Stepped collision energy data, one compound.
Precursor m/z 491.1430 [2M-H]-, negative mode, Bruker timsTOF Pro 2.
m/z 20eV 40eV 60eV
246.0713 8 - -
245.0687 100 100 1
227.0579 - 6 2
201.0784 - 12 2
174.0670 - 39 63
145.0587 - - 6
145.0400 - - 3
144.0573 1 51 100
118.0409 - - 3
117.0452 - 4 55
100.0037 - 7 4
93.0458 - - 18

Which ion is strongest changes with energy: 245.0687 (C11H9N4O3-) at the low end, 144.0573 (C8H6N3-) at the high end.
Peak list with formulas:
245.0687 C11H9N4O3-; 201.0784 C10H9N4O-; 174.0670 C9H8N3O-; 144.0573 C8H6N3-
State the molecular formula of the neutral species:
C11H10N4O3
Any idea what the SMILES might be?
O=C(O)CNC(=O)c1cnn(-c2cccnc2)c1
